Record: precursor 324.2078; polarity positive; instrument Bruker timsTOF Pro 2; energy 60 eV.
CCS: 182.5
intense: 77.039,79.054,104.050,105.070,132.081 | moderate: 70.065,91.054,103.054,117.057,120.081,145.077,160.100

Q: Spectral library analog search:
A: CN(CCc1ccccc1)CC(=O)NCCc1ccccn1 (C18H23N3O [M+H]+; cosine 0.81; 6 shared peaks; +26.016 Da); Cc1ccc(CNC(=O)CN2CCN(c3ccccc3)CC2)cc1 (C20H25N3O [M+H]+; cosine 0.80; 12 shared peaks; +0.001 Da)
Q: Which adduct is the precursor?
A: [M+H]+
Q: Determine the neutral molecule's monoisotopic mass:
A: 323.1998
Q: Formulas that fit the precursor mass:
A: C12H27ClFN7 (+1.5 ppm), C20H25N3O (+2.4 ppm), C18H30NO2P (-2.8 ppm); 16 CHNOPSFCl formulas within 10 ppm
Q: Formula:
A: C20H25N3O
Q: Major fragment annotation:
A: 160.100 C10H12N2+, 132.081 C9H10N+, 105.070 C8H9+, 104.050 C7H6N+, 103.054 C8H7+, 79.054 C6H7+, 77.039 C6H5+, 70.065 C4H8N+
Q: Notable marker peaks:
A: 91.054 = benzyl/tropylium, 77.039 = phenyl
Q: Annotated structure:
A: CC(NC(=O)CN1CCN(c2ccccc2)CC1)c1ccccc1
